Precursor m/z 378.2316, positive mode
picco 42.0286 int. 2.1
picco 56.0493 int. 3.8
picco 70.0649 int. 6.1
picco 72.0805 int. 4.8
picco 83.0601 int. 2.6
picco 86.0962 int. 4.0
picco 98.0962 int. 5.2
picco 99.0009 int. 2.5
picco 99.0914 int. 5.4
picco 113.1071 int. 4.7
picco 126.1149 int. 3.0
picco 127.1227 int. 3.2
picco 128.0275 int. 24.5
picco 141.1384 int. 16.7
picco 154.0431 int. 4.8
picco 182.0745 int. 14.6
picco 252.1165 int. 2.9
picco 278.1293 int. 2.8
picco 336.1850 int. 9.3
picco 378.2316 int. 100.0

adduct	[M+H]+
candidate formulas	C18H33ClFN3O2 (-0.6 ppm), C16H29F2N5O3 (+1.3 ppm), C19H31N5OS (-1.6 ppm); 15 CHNOPSFCl formulas within 5 ppm
formula	C19H31N5OS
fragments	182.0745 C8H12N3S+, 141.1384 C8H17N2+, 128.0275 C4H6N3S+
smiles	s1c(C)nnc1N1CCC(OCC#CCN2CCN(C(C)C)CC2)CC1
name	1-(4-{[1-(5-methyl-1,3,4-thiadiazol-2-yl)piperidin-4-yl]oxy}but-2-yn-1-yl)-4-(propan-2-yl)piperazine
instrument	Orbitrap ID-X
collision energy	NCE 20/45/60 merged
